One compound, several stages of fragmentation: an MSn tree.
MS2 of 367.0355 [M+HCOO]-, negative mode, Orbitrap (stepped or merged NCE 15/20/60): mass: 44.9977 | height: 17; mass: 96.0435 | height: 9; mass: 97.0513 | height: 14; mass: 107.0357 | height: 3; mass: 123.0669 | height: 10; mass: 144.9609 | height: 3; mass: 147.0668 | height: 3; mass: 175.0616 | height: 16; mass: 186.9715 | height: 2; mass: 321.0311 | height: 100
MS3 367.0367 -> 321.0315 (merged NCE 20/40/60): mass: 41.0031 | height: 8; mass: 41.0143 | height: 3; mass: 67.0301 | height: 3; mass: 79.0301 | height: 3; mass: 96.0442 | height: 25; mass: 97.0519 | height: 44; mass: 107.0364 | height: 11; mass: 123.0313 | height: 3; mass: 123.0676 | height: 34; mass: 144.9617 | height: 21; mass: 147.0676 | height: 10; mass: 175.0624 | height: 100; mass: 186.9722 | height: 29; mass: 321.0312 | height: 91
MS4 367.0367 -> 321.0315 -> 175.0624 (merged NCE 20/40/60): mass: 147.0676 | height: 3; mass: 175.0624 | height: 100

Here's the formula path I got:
C15H13Cl2N4O3- -(CH2O2)-> C14H11Cl2N4O- -(C6H4Cl2)-> C8H7N4O-
Q: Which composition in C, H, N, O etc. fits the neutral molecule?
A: C14H12Cl2N4O
Q: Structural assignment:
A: Cc1nc(NCc2ccc(-c3cc(Cl)cc(Cl)c3)o2)n[nH]1
